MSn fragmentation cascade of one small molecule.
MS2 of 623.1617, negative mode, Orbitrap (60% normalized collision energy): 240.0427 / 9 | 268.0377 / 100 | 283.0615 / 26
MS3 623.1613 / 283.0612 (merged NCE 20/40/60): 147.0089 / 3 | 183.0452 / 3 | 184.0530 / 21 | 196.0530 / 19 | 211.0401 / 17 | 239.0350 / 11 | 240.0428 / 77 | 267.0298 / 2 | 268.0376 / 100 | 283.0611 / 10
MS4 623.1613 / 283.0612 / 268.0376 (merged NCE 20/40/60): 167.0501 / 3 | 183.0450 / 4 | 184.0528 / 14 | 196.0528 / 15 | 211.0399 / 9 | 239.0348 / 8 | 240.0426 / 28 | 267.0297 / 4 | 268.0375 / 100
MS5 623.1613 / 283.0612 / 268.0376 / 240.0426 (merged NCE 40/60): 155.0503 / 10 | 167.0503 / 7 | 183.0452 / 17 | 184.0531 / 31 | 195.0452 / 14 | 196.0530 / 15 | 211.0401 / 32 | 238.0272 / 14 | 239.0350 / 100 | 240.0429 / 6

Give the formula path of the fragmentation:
C28H31O16-, minus C12H20O11 gives C16H11O5-, minus CH3 gives C15H8O5-, minus CO gives C14H8O4-
Adduct	[M+HCOO]-
Formula	C27H30O14
Smiles	COc1cc2c(=O)c(-c3ccc(O)cc3)coc2cc1OC1OC(COC2OCC(O)C(O)C2O)C(O)C(O)C1O
Name	6''-O-xylosyl-glycitin
